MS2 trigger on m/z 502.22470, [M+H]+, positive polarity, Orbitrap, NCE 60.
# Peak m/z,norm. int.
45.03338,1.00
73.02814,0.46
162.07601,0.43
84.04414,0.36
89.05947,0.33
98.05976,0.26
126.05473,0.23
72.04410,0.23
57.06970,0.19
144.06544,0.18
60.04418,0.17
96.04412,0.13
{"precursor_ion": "C18H36N3O13+", "fragments": "162.07601 C6H12NO4+, 73.02814 C3H5O2+, 45.03338 C2H5O+", "formula": "C18H35N3O13", "np_class": "Carbohydrates / Polyols", "smiles": "NC1C(OC2C(CO)OC(OC3C(CO)OC(O)C(N)C3O)C(N)C2O)OC(CO)C(O)C1O", "name": "D-Glucosaminide"}
